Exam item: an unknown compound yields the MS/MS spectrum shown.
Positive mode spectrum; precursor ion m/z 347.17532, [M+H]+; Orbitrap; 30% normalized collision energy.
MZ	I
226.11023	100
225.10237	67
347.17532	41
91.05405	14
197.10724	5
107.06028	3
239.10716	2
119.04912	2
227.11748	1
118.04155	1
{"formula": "C22H22N2O2", "smiles": "Cc1ccc(OCc2ccc(C(=O)NCc3cccnc3)cc2)cc1C"}
